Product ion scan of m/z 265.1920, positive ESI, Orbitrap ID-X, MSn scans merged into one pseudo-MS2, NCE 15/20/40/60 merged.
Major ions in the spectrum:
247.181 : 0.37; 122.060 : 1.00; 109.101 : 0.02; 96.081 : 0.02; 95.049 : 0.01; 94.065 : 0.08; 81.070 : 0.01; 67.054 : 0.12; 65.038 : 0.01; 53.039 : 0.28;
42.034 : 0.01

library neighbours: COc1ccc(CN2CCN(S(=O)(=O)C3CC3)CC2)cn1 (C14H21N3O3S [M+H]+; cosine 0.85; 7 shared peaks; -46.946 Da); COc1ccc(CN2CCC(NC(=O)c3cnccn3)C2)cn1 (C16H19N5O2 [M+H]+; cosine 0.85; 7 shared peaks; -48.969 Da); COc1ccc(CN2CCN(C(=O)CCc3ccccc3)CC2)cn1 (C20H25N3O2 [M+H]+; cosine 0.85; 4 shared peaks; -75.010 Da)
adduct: [M+H]+
formula: C15H24N2O2
precursor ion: C15H25N2O2+
smiles: Cc1ccc(C(=O)NCC2(O)CCCCCC2)n1C
